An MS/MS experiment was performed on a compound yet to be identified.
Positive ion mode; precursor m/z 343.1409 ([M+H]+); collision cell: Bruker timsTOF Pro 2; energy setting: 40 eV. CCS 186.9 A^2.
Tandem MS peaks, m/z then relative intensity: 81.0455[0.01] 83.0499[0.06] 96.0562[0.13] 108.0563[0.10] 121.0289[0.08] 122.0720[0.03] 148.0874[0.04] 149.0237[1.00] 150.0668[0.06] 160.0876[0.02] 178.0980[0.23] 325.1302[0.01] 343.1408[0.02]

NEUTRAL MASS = 342.1328
PRECURSOR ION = C17H19N4O4+
FRAGMENTS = 178.0980 C9H12N3O+; 149.0237 C8H5O3+; 121.0289 C7H5O2+; 108.0563 C5H6N3+; 96.0562 C4H6N3+
FORMULA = C17H18N4O4
RDBE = 11
GROUPS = amide, benzene ring, pyrimidine
SMILES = O=C(NC1CCOCC1Nc1ccncn1)c1ccc2c(c1)OCO2
